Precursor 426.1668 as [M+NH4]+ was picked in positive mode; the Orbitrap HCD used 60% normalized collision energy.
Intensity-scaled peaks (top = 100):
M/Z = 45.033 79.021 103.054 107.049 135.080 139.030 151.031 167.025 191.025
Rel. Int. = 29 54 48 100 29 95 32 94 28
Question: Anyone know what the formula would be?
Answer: C21H25ClO6
Question: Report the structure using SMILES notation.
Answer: C1(c2ccc(Cl)c(Cc3ccc(OCC)cc3)c2)OC(CO)C(O)C(O)C1O
Question: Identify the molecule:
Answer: Dapagliflozin
